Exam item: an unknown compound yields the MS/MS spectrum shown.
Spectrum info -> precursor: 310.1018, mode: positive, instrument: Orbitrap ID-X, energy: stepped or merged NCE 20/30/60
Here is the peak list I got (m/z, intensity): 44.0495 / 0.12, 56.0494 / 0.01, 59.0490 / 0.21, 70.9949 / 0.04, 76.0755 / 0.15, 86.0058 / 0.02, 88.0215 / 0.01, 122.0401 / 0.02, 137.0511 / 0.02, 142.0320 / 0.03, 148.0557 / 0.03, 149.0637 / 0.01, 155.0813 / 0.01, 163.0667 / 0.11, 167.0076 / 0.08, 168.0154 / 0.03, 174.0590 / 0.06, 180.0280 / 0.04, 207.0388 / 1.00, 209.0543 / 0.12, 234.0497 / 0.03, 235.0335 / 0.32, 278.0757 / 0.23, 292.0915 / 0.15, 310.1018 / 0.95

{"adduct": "[M+H]+", "neutral_mass": "309.0947", "precursor_ion": "C14H17FN3O2S+", "fragments": "278.0757 C13H13FN3OS+; 235.0335 C11H8FN2OS+; 207.0388 C10H8FN2S+", "neutral_losses": "CH4O (methanol) to 278.0757", "formula": "C14H16FN3O2S", "rdbe": "8", "groups": "amide; methoxy; aniline nitrogen; benzene ring; thiazole; aryl fluoride", "smiles": "c1sc(Nc2ccc(F)cc2)nc1CC(=O)NCCOC"}
